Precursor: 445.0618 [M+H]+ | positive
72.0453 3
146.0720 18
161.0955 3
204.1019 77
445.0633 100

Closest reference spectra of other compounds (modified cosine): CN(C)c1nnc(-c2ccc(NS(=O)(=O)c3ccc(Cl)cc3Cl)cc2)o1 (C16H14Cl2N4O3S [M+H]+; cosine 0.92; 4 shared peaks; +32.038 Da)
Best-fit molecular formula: C17H15F3N4O3S2
Functional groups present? aniline nitrogen, sulfonamide, thioether, benzene ring, trifluoromethyl
Structure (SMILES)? CN(C)c1nnc(-c2ccc(NS(=O)(=O)c3ccc(SC(F)(F)F)cc3)cc2)o1
Instrument: Bruker timsTOF Pro 2
CE: stepped 20/40/60 eV
CCS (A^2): 204.3
